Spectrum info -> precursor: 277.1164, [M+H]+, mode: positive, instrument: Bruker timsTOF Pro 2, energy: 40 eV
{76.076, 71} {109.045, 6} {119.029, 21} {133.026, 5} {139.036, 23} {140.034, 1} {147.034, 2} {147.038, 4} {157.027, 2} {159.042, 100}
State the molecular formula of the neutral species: C12H15F3N2O2. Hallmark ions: 109.045 = fluorobenzyl. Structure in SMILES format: O=C(NCCCO)NCCc1cc(F)c(F)c(F)c1.
